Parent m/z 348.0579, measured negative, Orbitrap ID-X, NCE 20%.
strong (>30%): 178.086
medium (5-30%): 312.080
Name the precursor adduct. [M-H]-. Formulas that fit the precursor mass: C16H16ClN3O2S (0.0 ppm), C22H8FN3O (+0.1 ppm), C11H17Cl2N7S (+2.5 ppm), C13H14ClF6NO (-4.7 ppm); 52 CHNOPSFCl formulas within 5 ppm. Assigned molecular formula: C16H16ClN3O2S. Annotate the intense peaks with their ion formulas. 312.080 C16H14N3O2S-. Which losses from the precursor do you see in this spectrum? ClH (hydrogen chloride) to 312.080. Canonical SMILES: CCCOc1ccc(C(=O)NC(=S)Nc2cccnc2Cl)cc1.
